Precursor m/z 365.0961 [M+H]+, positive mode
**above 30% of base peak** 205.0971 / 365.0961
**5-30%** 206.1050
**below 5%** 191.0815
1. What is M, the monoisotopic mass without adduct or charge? 364.0893
2. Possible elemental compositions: C13H21F4O3PS (+0.8 ppm), C17H17FN2O4S (-1.3 ppm), C12H20N4O5S2 (+3.6 ppm), C14H18F2N2O5S (-4.5 ppm); 70 CHNOPSFCl formulas within 5 ppm
3. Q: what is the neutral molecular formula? C17H17FN2O4S
4. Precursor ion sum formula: C17H18FN2O4S+
5. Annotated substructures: lactam; methoxy; aniline nitrogen; sulfonamide; benzene ring; aryl fluoride
6. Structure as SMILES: COc1ccc(NS(=O)(=O)c2ccccc2F)cc1N1CCCC1=O
7. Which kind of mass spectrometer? Orbitrap ID-X
8. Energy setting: NCE 20
